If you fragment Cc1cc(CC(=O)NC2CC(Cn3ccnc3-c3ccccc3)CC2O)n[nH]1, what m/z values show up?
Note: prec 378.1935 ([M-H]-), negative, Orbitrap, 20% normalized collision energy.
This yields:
m/z интенсивность отнесение
95.0606 25
121.0399 9
143.0604 34
378.1922 100 C21H24N5O2-
